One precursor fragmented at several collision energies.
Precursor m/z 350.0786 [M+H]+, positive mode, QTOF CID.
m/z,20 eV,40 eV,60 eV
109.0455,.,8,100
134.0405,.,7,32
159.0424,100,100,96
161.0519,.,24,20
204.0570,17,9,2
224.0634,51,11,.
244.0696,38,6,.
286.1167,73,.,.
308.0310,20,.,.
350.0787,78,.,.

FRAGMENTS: 308.0310 C10H9F3N3O3S+, 159.0424 C8H6F3+
FORMULA: C13H14F3N3O3S
SMILES: CCCn1c(O)nnc1S(=O)(=O)Cc1ccccc1C(F)(F)F
